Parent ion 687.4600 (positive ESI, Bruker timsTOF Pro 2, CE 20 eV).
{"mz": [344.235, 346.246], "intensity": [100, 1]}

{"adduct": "[2M+H]+", "neutral_mass": "343.2260", "formula": "C20H29N3O2"}
